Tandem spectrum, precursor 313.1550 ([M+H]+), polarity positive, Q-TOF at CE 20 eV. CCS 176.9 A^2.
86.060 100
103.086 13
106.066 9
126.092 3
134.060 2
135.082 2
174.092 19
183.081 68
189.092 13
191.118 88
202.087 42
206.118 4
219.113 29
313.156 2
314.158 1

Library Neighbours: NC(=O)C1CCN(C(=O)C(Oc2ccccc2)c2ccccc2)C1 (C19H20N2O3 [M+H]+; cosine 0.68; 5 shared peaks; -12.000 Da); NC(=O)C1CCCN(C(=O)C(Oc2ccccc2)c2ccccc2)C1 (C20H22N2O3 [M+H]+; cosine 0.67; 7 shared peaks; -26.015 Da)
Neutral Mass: 312.1474
Formula: C18H20N2O3
Smiles: NC(=O)CCCNC(=O)C(Oc1ccccc1)c1ccccc1
